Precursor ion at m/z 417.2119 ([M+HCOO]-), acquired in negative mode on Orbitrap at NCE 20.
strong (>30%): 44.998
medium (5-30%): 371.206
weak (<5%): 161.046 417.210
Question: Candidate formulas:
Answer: C17H34F2O4S (-2.4 ppm), C19H32O7 (-3.0 ppm), C21H26F2N4 (+3.1 ppm), C17H31F3O5 (+3.6 ppm); 27 CHNOPSFCl formulas within 5 ppm
Question: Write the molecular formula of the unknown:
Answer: C19H32O7
Question: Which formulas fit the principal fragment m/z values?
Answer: 371.206 C19H31O7-, 44.998 CHO2-
Question: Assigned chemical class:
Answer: Lipids and lipid-like molecules / Prenol lipids
Question: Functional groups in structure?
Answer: ketone; alcohol; glycoside
Question: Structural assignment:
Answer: CC(=O)C=CC1C(C)CC(OC2OC(CO)C(O)C(O)C2O)CC1(C)C
Question: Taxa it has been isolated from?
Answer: Alangium premnifolium
